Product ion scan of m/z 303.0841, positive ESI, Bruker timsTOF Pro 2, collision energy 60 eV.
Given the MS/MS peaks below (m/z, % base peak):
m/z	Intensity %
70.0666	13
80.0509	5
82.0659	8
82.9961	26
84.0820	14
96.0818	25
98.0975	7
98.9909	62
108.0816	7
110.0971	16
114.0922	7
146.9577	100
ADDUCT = [M+H]+
FORMULA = C12H18N2O3S2
SMILES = O=S(=O)(NCC1CN2CCCC2CO1)c1cccs1
